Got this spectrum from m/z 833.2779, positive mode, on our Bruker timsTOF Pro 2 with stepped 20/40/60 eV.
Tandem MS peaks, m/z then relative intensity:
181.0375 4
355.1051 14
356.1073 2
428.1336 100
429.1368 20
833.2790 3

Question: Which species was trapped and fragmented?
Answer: [2M+Na]+
Question: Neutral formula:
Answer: C21H19N5O4
Question: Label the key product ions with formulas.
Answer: 181.0375 C9H6N2NaO+
Question: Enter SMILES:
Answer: CCn1nnc2cc(C(=O)Nc3ccc(OCC(=O)OC)c4ncccc34)ccc21
